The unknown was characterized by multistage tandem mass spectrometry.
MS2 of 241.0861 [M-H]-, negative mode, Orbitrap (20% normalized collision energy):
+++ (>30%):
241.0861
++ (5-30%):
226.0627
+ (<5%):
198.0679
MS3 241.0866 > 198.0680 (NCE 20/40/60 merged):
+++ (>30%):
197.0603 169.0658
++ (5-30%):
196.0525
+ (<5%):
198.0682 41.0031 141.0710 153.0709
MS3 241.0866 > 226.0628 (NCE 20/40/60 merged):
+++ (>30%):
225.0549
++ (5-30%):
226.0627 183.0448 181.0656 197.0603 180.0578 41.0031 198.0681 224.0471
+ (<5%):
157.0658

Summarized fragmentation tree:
C15H13O3- -(C2H3O)-> C13H10O2-
C15H13O3- -(CH3)-> C14H10O3-
- Anyone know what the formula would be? C15H14O3
- Which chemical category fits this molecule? Phenylpropanoids and polyketides > Stilbenes
- SMILES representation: C(=Cc1cc(O)cc(OC)c1)c1cccc(O)c1
- Putative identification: Thunalbene
- Taxa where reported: Pholidota chinensis
